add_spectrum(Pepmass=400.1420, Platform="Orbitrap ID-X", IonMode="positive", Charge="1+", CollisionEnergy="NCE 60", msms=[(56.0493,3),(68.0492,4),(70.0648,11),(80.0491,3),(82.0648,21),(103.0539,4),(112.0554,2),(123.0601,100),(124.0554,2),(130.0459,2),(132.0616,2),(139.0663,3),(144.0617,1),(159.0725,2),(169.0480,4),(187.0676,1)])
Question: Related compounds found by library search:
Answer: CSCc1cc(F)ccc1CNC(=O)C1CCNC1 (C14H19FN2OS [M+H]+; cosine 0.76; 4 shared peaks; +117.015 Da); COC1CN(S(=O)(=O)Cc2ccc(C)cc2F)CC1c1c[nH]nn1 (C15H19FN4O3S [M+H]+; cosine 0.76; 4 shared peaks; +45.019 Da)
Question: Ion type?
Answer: [M+H]+
Question: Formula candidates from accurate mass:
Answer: C17H20F3N5OS (+1.6 ppm), C19H26FNO3S2 (+2.3 ppm), C14H19ClFN9O2 (+3.2 ppm), C13H19FN9O3P (+3.7 ppm), C10H24ClF2N5O7 (+3.7 ppm); 68 CHNOPSFCl formulas within 5 ppm
Question: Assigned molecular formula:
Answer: C17H20F3N5OS
Question: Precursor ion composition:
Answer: C17H21F3N5OS+
Question: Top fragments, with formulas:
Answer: 169.0480 C9H10FS+, 123.0601 C8H8F+, 103.0539 C8H7+, 70.0648 C4H8N+, 68.0492 C4H6N+
Question: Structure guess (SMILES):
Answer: CSCc1cc(F)ccc1CNC(=O)c1nnn(C2CCNC2)c1C(F)F
